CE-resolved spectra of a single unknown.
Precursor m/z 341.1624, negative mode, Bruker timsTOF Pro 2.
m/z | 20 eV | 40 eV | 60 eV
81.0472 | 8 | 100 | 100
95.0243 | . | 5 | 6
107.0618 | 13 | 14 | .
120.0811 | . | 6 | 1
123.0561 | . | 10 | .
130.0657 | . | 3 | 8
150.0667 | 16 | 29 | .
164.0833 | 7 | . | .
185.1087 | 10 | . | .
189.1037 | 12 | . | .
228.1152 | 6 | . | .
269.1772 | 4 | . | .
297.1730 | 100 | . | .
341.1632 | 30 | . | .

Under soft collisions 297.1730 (C17H21N4O-) leads; under hard collisions 81.0472 (C4H5N2-) leads.
How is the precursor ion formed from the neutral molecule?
[M-H]-
Main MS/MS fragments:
297.1730 C17H21N4O-, 189.1037 C11H13N2O-, 185.1087 C12H13N2-, 150.0667 C7H8N3O-, 81.0472 C4H5N2-
What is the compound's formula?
C18H22N4O3
Which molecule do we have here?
5-[4-(2,4-dimethylphenyl)piperazine-1-carbonyl]-1-methyl-1H-pyrazole-3-carboxylic acid
Structure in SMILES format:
Cc1ccc(N2CCN(C(=O)c3cc(C(=O)O)nn3C)CC2)c(C)c1
